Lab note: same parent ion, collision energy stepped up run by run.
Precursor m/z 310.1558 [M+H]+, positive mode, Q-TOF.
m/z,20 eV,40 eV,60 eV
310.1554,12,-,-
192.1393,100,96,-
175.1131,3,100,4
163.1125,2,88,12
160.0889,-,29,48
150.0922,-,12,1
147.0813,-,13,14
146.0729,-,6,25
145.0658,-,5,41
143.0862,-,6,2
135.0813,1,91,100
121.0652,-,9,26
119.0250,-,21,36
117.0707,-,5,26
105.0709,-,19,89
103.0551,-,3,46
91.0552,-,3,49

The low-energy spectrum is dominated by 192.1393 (C12H18NO+), the high-energy spectrum by 135.0813 (C9H11O+).
Q: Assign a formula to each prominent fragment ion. 192.1393 C12H18NO+; 175.1131 C12H15O+; 163.1125 C11H15O+; 160.0889 C9H10N3+; 150.0922 C9H12NO+; 147.0813 C10H11O+; 146.0729 C8H8N3+; 145.0658 C10H9O+
What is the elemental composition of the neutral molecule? C18H19N3O2
Name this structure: 5-(8-methoxy-1-methyl-2,3,4,5-tetrahydro-1H-3-benzazepine-3-carbonyl)-1H-pyrrole-3-carbonitrile
Resolved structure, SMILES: COc1ccc2c(c1)C(C)CN(C(=O)c1cc(C#N)c[nH]1)CC2
